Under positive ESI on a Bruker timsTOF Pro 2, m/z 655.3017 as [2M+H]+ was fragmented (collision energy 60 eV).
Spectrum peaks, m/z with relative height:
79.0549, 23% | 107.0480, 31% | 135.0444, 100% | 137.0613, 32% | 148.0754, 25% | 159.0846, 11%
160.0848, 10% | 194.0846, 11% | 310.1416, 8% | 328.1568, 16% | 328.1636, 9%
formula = C19H21NO4
fragments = 137.0613 C8H9O2+, 135.0444 C8H7O2+, 107.0480 C7H7O+
smiles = C1CC1c1occc1C(=O)N1CC(O)CC1c1cccc(OC)c1
name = 1-(2-cyclopropylfuran-3-carbonyl)-5-(3-methoxyphenyl)pyrrolidin-3-ol
